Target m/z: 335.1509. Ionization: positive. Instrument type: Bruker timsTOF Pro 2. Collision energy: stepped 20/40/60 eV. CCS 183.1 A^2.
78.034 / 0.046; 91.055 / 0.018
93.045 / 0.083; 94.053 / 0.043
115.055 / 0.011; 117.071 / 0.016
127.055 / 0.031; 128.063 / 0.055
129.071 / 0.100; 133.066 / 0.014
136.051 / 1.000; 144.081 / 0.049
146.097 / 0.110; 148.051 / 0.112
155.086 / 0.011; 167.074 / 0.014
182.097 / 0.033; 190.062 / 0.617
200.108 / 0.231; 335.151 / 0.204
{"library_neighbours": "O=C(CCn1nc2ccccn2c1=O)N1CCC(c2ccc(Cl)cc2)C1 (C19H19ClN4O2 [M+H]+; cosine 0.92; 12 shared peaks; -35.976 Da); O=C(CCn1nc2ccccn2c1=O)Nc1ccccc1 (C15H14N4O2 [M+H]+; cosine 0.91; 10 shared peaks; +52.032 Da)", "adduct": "[M+H]+", "candidate_formulas": "C10H20FN8O2P (+1.6 ppm), C19H18N4O2 (+1.9 ppm), C11H19F5N4O2 (+2.4 ppm); 57 CHNOPSFCl formulas within 10 ppm", "formula": "C19H18N4O2", "fragments": "200.108 C13H14NO+, 190.062 C9H8N3O2+, 148.051 C7H6N3O+, 146.097 C10H12N+, 136.051 C6H6N3O+", "groups": "amide, benzene ring, pyridine", "smiles": "O=C(CCn1nc2ccccn2c1=O)N1CC=C(c2ccccc2)C1"}
